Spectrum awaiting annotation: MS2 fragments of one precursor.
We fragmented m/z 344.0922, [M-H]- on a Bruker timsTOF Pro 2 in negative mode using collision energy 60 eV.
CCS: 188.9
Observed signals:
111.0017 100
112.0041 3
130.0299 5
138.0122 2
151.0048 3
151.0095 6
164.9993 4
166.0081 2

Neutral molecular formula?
C16H16ClN5O2
Canonical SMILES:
N(CCc1ccnn1C)C(=O)c1nn(-c2ccc(Cl)cc2)cc1O
Which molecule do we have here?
1-(4-chlorophenyl)-4-hydroxy-N-[2-(1-methyl-1H-pyrazol-5-yl)ethyl]-1H-pyrazole-3-carboxamide
